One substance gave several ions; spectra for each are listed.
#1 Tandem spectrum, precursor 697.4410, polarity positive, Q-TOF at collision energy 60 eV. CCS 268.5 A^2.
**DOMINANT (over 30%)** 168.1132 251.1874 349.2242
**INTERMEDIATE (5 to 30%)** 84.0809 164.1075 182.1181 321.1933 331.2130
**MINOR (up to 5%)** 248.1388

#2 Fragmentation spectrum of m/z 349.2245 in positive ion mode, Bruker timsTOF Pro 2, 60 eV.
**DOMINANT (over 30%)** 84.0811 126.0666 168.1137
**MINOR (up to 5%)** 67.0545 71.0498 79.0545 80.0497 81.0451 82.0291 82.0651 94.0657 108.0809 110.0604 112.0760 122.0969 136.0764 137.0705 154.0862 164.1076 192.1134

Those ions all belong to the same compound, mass 348.2169 from 697.4410 as [2M+H]+; 348.2172 from 349.2245 as [M+H]+.
1. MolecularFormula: C18H28N4O3
2. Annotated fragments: from the [2M+H]+ precursor, 349.2242 C18H29N4O3+, 331.2130 C18H27N4O2+, 251.1874 C13H23N4O+, 168.1132 C8H14N3O+, 84.0809 C5H10N+
3. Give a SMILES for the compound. CC(C)N(C)c1cnn(C2CCCN(C(=O)C3(O)CCC3)C2)c(=O)c1
